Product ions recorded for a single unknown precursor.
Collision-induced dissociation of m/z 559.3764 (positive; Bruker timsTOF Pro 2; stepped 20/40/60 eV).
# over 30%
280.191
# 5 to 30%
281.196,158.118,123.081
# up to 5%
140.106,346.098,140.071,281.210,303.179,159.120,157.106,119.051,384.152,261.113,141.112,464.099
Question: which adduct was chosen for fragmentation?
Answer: [2M+H]+
Question: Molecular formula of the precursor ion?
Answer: C32H51N2O6+
Question: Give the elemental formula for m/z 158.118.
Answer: C8H16NO2+
Question: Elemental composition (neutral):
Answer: C16H25NO3
Question: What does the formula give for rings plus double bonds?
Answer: 5
Question: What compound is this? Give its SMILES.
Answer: O=C(O)CCC1CCCN(C(=O)CC2=CCCCC2)C1
